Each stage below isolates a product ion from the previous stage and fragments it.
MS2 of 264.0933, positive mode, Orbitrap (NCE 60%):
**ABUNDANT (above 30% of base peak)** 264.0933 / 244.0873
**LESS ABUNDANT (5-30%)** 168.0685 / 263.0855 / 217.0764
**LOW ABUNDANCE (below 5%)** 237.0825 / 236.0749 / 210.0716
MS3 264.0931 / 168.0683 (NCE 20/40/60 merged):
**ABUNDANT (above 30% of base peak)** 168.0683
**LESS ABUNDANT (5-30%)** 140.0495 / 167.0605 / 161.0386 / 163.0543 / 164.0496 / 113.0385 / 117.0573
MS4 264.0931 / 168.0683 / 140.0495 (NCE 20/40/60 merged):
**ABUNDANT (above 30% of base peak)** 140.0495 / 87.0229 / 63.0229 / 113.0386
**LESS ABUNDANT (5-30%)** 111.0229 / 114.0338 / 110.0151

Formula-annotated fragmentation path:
C16H11FN3+, minus C5H3FN gives C11H8N2+, minus CH2N gives C10H6N+
Adduct	[M+H]+
Formula	C16H10FN3
Smiles	c12cc(-c3ccc(F)nc3)ccc1c1cnccc1[nH]2
